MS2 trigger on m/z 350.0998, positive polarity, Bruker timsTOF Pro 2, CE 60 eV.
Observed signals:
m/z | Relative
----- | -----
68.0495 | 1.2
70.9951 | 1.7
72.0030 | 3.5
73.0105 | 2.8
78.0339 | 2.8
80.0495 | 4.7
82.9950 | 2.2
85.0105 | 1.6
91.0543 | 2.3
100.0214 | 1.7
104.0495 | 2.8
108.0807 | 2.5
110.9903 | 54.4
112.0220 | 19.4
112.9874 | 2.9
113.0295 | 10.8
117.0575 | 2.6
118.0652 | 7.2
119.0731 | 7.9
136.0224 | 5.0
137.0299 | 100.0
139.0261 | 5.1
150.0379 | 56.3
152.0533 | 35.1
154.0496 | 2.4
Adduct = [M+H]+
Neutral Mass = 349.0919
Candidate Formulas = C15H19Cl2F2N3 (+0.3 ppm), C16H19N3O2S2 (+1.9 ppm), C9H19F3N5O2PS (-6.9 ppm); 95 CHNOPSFCl formulas within 10 ppm
Formula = C16H19N3O2S2
Precursor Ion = C16H20N3O2S2+
Smiles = C(=O)(NC(c1nc(C)cs1)C1CC1)C(C)NC(=O)c1cccs1
